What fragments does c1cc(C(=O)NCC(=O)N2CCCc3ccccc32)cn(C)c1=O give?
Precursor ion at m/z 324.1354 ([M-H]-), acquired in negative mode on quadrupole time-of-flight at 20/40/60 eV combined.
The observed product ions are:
30-100%: 191.0461 [C9H7N2O3-]
5-30%: 163.0508 [C8H7N2O2-], 132.0809 [C9H10N-], 132.0320 [C7H4N2O-], 130.0653 [C9H8N-]
0-5%: 324.1402 [C18H18N3O3-], 136.0415 [C7H6NO2-], 121.0178 [C6H3NO2-]
Collision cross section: 181.9
